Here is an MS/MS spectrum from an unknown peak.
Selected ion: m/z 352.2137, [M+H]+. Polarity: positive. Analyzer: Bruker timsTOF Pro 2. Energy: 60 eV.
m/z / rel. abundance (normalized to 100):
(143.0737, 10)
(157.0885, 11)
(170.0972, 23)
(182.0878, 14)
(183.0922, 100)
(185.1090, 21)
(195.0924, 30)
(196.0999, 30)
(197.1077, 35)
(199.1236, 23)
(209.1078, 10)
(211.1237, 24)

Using [M+H]+, the arithmetic 352.2137 - 1.0073 gives 351.2064 Da for M.
Only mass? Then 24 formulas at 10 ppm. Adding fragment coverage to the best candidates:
C20H25N5O +1.5 ppm, 96%
C12H29N7O3S +3.3 ppm, 50%
C16H33NO5S -4.3 ppm, 69%
Result: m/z 199.1236 explained (C13H15N2+, C20H25N5O); not explained (C16H33NO5S).
The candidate C20H25N5O wins on explained fragment intensity; error +1.5 ppm, RDBE 11.
Product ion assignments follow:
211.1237 C14H15N2+, loss of C6H11N3O
199.1236 C13H15N2+, loss of C7H11N3O
197.1077 C13H13N2+, loss of C7H13N3O
196.0999 C13H12N2+, loss of C7H14N3O
195.0924 C13H11N2+, loss of C7H15N3O
185.1090 C12H13N2+, loss of C8H13N3O
183.0922 C12H11N2+, loss of C8H15N3O
170.0972 C12H12N+, loss of C8H14N4O
157.0885 C11H11N+, loss of C9H15N4O
Observed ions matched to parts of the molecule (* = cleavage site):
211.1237 *CN(C*)c1c(CC)c(C)nc2ccccc12
185.1090 *N(*)c1c(CC)c(C)nc2ccccc12
183.0922 *N(*)c1c(CC)c(C)nc2ccccc12
170.0972 *c1c(CC)c(C)nc2ccccc12
Result: 3-ethyl-4-[(3S,4S)-3-methoxy-4-(1-methyl-1H-1,2,3-triazol-4-yl)pyrrolidin-1-yl]-2-methylquinoline | C20H25N5O | CCc1c(C)nc2ccccc2c1N1CC(OC)C(c2cn(C)nn2)C1
